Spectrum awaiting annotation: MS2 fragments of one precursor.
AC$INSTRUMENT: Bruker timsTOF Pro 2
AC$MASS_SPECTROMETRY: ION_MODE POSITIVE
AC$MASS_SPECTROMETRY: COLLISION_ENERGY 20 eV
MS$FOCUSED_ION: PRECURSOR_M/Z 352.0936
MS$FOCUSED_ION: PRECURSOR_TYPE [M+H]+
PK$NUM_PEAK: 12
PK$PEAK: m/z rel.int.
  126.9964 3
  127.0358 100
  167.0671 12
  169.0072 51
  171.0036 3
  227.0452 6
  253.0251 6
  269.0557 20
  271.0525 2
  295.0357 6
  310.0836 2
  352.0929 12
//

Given [M+H]+, one obtains M = 352.0936 - 1.0073 = 351.0863 Da.
Mass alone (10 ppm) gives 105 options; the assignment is C16H15F2N3O2S, error +2.9 ppm, RDBE 10.
How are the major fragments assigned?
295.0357 C13H9F2N2O2S+, loss of C3H7N
227.0452 C10H9F2N2S+, loss of C6H7NO2
169.0072 C6H5N2O2S+, loss of C10H11F2N
167.0671 C10H9F2+, loss of C6H7N3O2S
127.0358 C7H5F2+, loss of C9H11N3O2S
Identity: N-cyclopropyl-N-[(2,4-difluorophenyl)methyl]-2-acetamido-1,3-thiazole-4-carboxamide, C16H15F2N3O2S, structure CC(=O)Nc1nc(C(=O)N(Cc2ccc(F)cc2F)C2CC2)cs1.
